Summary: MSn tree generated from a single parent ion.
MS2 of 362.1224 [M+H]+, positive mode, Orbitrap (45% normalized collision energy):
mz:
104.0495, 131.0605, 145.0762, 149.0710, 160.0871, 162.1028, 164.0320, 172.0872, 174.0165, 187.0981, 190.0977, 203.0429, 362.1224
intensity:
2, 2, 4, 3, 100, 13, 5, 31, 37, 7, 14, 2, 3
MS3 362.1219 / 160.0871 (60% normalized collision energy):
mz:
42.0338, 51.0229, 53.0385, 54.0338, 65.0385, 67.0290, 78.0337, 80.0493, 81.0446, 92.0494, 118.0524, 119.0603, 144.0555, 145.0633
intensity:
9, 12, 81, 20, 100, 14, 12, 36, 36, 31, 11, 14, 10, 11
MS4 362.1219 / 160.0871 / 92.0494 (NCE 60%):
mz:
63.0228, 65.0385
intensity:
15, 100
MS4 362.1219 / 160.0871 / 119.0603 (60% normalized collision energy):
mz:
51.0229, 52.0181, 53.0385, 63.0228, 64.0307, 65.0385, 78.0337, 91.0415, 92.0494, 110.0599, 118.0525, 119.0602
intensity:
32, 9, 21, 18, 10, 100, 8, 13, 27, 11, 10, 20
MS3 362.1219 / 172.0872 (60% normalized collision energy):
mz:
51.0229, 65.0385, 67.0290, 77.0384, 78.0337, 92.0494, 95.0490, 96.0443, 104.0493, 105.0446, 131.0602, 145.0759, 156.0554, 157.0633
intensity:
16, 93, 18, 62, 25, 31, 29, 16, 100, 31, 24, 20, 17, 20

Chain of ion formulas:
C17H15F3N5O+, minus C8H5F3N2O gives C9H10N3+, minus C2H3N gives C7H7N2+
C17H15F3N5O+, minus C7H5F3N2O gives C10H10N3+
{"formula": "C17H14F3N5O", "smiles": "Cc1cc2ncc3c(n2n1)CCN(C(=O)c1ccc(C(F)(F)F)nc1)C3"}
